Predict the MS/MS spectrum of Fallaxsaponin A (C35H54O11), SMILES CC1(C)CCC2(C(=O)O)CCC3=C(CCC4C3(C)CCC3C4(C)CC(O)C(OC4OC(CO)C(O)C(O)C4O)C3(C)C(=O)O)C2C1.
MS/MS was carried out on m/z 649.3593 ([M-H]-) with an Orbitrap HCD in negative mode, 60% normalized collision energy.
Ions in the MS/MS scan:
above 30% of base peak: m/z 59.013 71.013
5-30%: m/z 89.024 101.024 425.305 113.024 85.029 95.013 119.035
